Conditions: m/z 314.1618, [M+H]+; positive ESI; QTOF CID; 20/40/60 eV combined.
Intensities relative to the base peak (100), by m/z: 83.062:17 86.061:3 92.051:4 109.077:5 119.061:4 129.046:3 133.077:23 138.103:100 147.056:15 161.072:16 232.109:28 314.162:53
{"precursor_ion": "C16H20N5O2+", "formula": "C16H19N5O2", "rdbe": "10", "groups": "amide; lactam; secondary amine; benzene ring; pyrazole", "smiles": "Cc1cnn(CCNCC(=O)N2CC(=O)Nc3ccccc32)c1"}
